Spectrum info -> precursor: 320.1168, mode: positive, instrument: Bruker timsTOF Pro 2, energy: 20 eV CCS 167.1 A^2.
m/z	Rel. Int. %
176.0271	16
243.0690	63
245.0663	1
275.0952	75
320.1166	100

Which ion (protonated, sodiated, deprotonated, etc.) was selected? [M+H]+
Deduce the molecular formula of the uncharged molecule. C16H18ClN3O2
Which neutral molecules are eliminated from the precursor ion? CH3NO (formamide (or NH3 + CO)) to 275.0952
In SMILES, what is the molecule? COC1CC(C(N)=O)N(Cc2cc(Cl)cc3cccnc23)C1
